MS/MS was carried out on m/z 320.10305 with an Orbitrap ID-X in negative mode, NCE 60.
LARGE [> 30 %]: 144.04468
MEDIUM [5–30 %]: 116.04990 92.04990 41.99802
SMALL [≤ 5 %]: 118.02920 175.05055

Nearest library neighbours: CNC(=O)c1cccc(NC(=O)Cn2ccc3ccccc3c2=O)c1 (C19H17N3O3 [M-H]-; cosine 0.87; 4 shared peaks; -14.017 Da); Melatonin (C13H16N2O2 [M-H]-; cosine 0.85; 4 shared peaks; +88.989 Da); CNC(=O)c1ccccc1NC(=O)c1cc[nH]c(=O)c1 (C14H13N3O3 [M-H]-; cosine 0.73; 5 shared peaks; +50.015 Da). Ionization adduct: [M-H]-. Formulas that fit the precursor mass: C18H15N3O3 (-3.2 ppm), C8H16ClF4N7 (+3.6 ppm), C9H22F2N3O3PS (+4.9 ppm); 26 CHNOPSFCl formulas within 5 ppm. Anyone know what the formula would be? C18H15N3O3. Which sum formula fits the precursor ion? C18H14N3O3-. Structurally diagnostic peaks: 41.99802 = cyanate. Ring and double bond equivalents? 13. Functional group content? amide, benzene ring, pyridine. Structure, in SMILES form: CNC(=O)c1cccc(NC(=O)c2cc3ccccc3[nH]c2=O)c1.
